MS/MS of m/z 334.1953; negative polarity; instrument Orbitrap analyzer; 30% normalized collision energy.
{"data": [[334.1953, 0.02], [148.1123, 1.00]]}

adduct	[M-H]-
formula	C18H29N3OS
name	1-(4-butylphenyl)-3-[3-(morpholin-4-yl)propyl]thiourea
smiles	N1(CCCNC(=S)Nc2ccc(CCCC)cc2)CCOCC1
